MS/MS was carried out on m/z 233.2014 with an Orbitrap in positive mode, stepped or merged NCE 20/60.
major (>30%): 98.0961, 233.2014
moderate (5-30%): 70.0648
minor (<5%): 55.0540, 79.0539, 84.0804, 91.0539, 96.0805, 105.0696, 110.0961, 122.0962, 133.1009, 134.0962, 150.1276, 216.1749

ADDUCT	[M+H]+
NEUTRAL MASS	232.1939
CANDIDATE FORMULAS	C15H24N2 (+0.8 ppm), C12H25FN2O (-4.2 ppm)
FORMULA	C15H24N2
FRAGMENTS	98.0961 C6H12N+; 91.0539 C7H7+; 70.0648 C4H8N+
NP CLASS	Alkaloids; Lysine alkaloids
SMILES	C1=C2CCCNC2C2CC1C1CCCCN1C2
NAME	Aloperine
MAIN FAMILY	Fabaceae
